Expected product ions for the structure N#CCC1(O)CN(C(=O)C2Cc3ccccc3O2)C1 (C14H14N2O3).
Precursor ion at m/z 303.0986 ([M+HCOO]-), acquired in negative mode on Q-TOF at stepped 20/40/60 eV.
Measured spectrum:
<mz>93.0341 111.0565 117.0332 119.0493 131.0495 133.0646 145.0286 147.0440 150.0427 151.0502 159.0434 173.0462 174.0560 188.0710 216.0662 230.0806 239.0830 257.0932 258.1012</mz>
<rel_int>34 243 137 161 44 37 112 36 178 111 29 28 30 453 999 191 48 619 59</rel_int>
<assignment>"C6H5O-" "C5H7N2O-" "C8H5O-" "C8H7O-" "C9H7O-" "C9H9O-" "C9H5O2-" "C9H7O2-" "" "C7H7N2O2-" "C10H7O2-" "" "C10H8NO2-" "C11H10NO2-" "C12H10NO3-" "C13H12NO3-" "C14H11N2O2-" "C14H13N2O3-" "C14H14N2O3-"</assignment>
CCS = 171.3
